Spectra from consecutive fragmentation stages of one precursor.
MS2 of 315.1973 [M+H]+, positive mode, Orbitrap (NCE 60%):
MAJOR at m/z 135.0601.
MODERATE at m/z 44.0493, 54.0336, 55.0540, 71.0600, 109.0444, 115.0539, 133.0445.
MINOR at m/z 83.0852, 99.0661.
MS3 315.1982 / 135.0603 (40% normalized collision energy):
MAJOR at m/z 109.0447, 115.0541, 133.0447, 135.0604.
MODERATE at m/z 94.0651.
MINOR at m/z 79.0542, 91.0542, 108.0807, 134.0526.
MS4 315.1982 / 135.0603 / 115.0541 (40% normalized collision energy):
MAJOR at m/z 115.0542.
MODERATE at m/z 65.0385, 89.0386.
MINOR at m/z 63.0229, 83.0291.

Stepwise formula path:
C18H24FN4+, minus C9H16N4 gives C9H8F+, minus FH gives C9H7+
Formula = C18H23FN4
Smiles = Fc1cccc2c1CCC2n1cc(CNC2CCCCC2)nn1
